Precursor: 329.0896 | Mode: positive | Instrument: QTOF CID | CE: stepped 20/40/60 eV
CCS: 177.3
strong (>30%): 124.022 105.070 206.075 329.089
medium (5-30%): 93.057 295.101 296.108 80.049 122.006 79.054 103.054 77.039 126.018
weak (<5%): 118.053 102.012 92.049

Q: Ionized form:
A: [M+H]+
Q: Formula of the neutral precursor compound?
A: C16H16N4S2
Q: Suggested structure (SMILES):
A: c1ccc(CCNc2nnc(SCc3ccccn3)s2)cc1
